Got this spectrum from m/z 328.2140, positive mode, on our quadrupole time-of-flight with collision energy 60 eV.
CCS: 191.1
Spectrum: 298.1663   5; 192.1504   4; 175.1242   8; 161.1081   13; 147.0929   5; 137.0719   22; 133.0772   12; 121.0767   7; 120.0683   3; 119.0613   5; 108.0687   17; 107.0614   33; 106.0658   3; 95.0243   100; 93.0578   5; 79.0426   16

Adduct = [M+H]+
Formula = C18H25N5O
Name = 1-propyl-N-{[1-(pyridin-4-yl)piperidin-4-yl]methyl}-1H-pyrazole-4-carboxamide
Smiles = CCCn1cc(C(=O)NCC2CCN(c3ccncc3)CC2)cn1
